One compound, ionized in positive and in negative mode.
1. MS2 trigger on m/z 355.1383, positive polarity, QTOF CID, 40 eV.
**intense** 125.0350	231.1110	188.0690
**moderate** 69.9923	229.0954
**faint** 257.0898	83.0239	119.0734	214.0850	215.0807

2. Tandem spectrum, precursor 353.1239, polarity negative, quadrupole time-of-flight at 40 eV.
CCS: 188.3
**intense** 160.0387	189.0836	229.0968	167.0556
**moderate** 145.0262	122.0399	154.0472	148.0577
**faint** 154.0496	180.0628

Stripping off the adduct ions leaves 354.1310 from 355.1383 as [M+H]+; 354.1312 from 353.1239 as [M-H]-.
formula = C16H17F3N4O2
fragments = from the [M-H]- precursor, 229.0968 C11H12F3N2-; 189.0836 C11H10FN2-; 160.0387 C7H5F3N-; 145.0262 C7H4F3-; 122.0399 C7H5FN-
smiles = FC(F)(F)c1ccc(N2CCN(C(=O)Nc3cc(C)on3)CC2)cc1
name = N-(5-methyl-1,2-oxazol-3-yl)-4-[4-(trifluoromethyl)phenyl]piperazine-1-carboxamide
